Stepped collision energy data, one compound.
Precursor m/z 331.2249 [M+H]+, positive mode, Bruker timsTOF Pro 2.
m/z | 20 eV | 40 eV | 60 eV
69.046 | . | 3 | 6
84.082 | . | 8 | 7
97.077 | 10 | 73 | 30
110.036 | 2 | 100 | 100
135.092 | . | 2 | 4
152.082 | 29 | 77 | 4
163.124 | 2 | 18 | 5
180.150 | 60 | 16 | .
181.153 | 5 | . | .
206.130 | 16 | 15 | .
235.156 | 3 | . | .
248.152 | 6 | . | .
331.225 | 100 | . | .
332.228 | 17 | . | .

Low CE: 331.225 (C17H27N6O+) most intense. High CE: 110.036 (C4H4N3O+) most intense.
Q: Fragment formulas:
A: 206.130 C11H16N3O+, 180.150 C10H18N3+, 163.124 C10H15N2+, 152.082 C7H10N3O+, 110.036 C4H4N3O+, 97.077 C5H9N2+
Q: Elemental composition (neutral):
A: C17H26N6O
Q: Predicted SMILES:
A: CCn1ccnc1C1CCCCN1C(=O)c1cnn(C(C)C)c1N
Q: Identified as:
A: 4-[2-(1-ethyl-1H-imidazol-2-yl)piperidine-1-carbonyl]-1-(propan-2-yl)-1H-pyrazol-5-amine
